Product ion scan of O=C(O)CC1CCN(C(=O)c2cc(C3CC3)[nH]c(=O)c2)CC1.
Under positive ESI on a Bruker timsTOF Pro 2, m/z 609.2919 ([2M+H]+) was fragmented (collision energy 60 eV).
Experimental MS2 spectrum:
- 106.066   0.03
- 134.061   0.07
- 162.055   0.54
- 243.113   0.06
- 287.140   0.21
- 305.150   1.00
